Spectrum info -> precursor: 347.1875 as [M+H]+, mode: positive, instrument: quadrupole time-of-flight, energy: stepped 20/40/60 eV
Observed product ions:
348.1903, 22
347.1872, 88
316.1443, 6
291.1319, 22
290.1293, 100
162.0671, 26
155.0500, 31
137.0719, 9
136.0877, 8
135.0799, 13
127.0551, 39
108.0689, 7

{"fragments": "290.1293 C18H16N3O+, 155.0500 C11H7O+, 127.0551 C10H7+", "formula": "C21H22N4O", "rdbe": "13", "groups": "amide; tertiary amine; benzene ring; pyridine; piperazine", "name": "N-[6-(4-methylpiperazin-1-yl)pyridin-3-yl]naphthalene-1-carboxamide", "smiles": "CN1CCN(c2ccc(NC(=O)c3cccc4ccccc34)cn2)CC1"}
